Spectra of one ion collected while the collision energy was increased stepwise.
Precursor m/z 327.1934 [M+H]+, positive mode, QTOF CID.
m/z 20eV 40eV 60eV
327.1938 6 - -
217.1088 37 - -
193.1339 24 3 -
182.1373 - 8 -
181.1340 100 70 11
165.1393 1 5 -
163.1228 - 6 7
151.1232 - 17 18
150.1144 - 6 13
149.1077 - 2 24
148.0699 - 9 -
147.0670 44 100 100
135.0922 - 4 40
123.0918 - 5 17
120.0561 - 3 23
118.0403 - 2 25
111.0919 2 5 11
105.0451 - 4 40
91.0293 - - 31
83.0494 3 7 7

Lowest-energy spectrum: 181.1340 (C10H17N2O+) on top. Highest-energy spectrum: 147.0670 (C7H7N4+) on top.
1. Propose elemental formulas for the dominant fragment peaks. 217.1088 C11H13N4O+; 193.1339 C11H17N2O+; 181.1340 C10H17N2O+; 151.1232 C9H15N2+; 150.1144 C9H14N2+; 149.1077 C9H13N2+; 147.0670 C7H7N4+; 135.0922 C8H11N2+
2. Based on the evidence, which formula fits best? C17H22N6O
3. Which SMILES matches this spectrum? Cc1cc(C#N)nc(NCC2CCOC2c2c(C)nn(C)c2C)n1
